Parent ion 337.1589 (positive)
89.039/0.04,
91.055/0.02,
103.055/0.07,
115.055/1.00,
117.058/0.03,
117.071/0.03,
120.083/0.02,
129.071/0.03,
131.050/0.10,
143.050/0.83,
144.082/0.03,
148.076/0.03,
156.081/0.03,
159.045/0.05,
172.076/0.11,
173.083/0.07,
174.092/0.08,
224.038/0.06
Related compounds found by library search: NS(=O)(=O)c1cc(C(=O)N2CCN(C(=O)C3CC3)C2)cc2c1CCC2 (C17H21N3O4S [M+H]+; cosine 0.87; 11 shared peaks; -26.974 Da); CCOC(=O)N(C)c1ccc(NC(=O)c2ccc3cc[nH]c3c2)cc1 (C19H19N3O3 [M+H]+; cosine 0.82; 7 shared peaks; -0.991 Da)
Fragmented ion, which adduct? [M+H]+
Candidate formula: C17H24N2O3S
Identify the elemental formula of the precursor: C17H25N2O3S+
Peak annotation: 174.092 C11H12NO+, 173.083 C11H11NO+, 172.076 C11H10NO+, 143.050 C10H7O+, 115.055 C9H7+
What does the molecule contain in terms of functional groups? amide; sulfonamide; benzene ring
Can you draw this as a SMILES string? CC1(C)CN(C(=O)c2cc3c(c(S(N)(=O)=O)c2)CCC3)C1(C)C
Instrument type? Bruker timsTOF Pro 2
Collision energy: 60 eV
Collision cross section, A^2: 270.2
